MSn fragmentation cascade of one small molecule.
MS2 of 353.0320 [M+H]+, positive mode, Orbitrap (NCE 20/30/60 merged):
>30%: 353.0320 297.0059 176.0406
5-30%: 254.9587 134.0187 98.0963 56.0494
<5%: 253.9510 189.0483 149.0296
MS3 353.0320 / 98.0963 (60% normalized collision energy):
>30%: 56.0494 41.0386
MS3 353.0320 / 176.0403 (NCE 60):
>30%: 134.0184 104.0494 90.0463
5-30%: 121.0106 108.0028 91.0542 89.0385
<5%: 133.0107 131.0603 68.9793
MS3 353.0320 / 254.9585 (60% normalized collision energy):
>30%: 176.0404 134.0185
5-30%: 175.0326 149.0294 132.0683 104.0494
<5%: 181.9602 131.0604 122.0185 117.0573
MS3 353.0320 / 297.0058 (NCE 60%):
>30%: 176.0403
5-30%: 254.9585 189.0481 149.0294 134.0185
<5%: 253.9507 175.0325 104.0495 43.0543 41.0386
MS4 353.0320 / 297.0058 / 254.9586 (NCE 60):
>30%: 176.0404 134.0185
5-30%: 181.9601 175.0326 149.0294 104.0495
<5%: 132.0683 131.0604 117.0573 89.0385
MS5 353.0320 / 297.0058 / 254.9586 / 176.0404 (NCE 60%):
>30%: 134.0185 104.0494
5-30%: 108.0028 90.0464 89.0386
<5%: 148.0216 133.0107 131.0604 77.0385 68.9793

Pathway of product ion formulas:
C15H18BrN2OS+, minus C9H6BrNOS gives C6H12N+
C15H18BrN2OS+, minus C6H10O gives C9H8BrN2S+
C15H18BrN2OS+, minus C3H4O gives C12H14BrN2S+, minus C3H6 gives C9H8BrN2S+
Formula: C15H17BrN2OS
Smiles: CCCN(C(=O)CC)c1nc(-c2cccc(Br)c2)cs1
